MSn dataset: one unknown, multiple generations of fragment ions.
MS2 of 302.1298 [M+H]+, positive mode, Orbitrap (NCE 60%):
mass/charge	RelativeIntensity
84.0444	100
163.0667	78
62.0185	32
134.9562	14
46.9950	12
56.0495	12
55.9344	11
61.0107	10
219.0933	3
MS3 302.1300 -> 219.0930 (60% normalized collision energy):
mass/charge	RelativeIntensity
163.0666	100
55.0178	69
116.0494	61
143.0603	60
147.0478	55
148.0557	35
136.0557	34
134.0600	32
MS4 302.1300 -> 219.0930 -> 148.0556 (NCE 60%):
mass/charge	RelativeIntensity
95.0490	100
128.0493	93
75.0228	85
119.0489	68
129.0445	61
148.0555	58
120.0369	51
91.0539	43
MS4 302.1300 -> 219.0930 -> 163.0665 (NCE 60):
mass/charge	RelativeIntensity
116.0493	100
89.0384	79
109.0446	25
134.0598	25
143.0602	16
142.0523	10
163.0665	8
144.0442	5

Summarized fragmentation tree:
C16H17FN3O2+ -(C4H5NO)-> C12H12FN2O+ -(C3H5NO)-> C9H7FN+
C16H17FN3O2+ -(C4H5NO)-> C12H12FN2O+ -(C3H4O)-> C9H8FN2+
Molecular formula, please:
C16H16FN3O2
Write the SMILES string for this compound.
CC(C(=O)Nc1cnc2c(F)cccc2c1)C1CCC(=O)N1
